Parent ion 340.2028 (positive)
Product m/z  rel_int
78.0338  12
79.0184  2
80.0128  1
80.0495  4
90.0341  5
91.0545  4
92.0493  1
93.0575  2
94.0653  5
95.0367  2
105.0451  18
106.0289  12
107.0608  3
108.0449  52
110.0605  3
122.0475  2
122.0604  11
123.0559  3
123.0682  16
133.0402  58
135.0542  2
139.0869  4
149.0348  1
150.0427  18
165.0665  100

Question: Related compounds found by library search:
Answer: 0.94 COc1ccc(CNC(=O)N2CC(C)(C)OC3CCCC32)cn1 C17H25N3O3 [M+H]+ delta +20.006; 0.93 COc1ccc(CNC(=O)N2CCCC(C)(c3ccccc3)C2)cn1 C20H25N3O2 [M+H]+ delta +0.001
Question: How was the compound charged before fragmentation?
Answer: [M+H]+
Question: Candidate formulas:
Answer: C20H25N3O2 (+2.5 ppm), C12H30ClN7S (-4.9 ppm), C15H23F2N7 (-8.2 ppm), C18H24F3N3 (+9.7 ppm); 29 CHNOPSFCl formulas within 10 ppm
Question: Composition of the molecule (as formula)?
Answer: C20H25N3O2
Question: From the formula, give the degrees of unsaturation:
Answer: 10
Question: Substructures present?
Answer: methoxy, urea, benzene ring, pyridine
Question: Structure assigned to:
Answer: 3-[(6-methoxypyridin-3-yl)methyl]-1-(4-phenylcyclohexyl)urea
Question: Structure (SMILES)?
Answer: COc1ccc(CNC(=O)NC2CCC(c3ccccc3)CC2)cn1
Question: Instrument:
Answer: Bruker timsTOF Pro 2
Question: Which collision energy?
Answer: 60 eV
Question: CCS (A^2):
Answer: 195.2
